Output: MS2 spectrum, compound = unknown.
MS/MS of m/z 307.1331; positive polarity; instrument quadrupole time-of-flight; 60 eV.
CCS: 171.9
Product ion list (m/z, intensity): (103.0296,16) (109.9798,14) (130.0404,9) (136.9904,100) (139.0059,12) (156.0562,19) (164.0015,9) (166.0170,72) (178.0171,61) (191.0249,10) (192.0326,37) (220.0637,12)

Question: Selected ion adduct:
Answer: [M+H]+
Question: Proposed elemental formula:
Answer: C15H19ClN4O
Question: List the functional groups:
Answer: tertiary amine, aniline nitrogen, nitrile, pyridine, morpholine, pyrrolidine, aryl chloride
Question: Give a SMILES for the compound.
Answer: C1CCN(c2ncc(C#N)cc2Cl)C1CN1CCOCC1
